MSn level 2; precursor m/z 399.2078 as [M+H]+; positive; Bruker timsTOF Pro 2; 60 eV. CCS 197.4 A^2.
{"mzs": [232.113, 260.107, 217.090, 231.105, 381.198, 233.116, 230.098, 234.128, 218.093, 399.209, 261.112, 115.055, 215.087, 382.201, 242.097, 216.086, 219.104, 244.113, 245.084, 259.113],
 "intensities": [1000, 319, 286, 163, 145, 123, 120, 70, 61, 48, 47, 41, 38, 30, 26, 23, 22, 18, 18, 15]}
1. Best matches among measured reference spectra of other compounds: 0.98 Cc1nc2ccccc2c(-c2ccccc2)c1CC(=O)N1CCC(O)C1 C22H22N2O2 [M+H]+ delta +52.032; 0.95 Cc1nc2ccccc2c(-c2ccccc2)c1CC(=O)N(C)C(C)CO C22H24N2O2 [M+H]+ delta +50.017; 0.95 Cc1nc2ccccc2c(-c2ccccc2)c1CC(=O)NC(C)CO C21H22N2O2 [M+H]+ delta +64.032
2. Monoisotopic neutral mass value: 398.1994
3. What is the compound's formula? C26H26N2O2
4. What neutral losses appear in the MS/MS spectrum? H2O (water) to 381.198
5. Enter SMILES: Cc1nc2ccccc2c(-c2ccccc2)c1CC(=O)N1CC2CC3CC2C1C3O
